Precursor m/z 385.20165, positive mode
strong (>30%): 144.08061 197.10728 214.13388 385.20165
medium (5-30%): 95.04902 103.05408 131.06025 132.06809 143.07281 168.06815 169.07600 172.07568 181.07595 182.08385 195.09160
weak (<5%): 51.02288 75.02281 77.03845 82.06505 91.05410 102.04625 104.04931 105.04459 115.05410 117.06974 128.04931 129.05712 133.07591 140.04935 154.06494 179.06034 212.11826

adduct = [M+H]+
candidate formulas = C24H24N4O (-1.7 ppm), C9H22F6N10 (+2.8 ppm), C17H29N4O4P (+4.5 ppm), C15H33ClN4O3S (-4.7 ppm); 35 CHNOPSFCl formulas within 5 ppm
formula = C24H24N4O
fragments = 214.13388 C13H16N3+, 197.10728 C13H13N2+, 144.08061 C10H10N+
smiles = Cn1cc(CC(=O)N2CCC(c3ccc4cccnc4n3)CC2)c2ccccc21
instrument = Orbitrap ID-X, MSn scans merged into one pseudo-MS2
collision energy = stepped or merged NCE 20/30/40/60
